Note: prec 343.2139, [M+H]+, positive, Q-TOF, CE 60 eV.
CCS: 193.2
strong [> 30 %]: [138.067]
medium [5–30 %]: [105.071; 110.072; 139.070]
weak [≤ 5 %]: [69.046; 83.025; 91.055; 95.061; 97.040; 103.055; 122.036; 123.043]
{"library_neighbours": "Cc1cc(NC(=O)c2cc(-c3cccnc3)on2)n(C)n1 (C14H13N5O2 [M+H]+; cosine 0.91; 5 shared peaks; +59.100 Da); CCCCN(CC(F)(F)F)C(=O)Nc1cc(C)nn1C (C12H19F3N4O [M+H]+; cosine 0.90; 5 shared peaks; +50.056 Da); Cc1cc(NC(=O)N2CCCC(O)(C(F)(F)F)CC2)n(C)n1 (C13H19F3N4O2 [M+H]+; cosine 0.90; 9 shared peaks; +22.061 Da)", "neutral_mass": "342.2056", "candidate_formulas": "C19H26N4O2 (+3.1 ppm), C14H26F4N4O (+6.9 ppm), C24H26N2 (-8.7 ppm), C13H31ClN4O4 (+9.5 ppm); 32 CHNOPSFCl formulas within 10 ppm", "formula": "C19H26N4O2", "fragments": "138.067 C6H8N3O+, 110.072 C5H8N3+, 105.071 C8H9+, 95.061 C5H7N2+", "smiles": "CCC(NC(=O)C(=O)Nc1cc(C)nn1C)C(C)(C)c1ccccc1"}
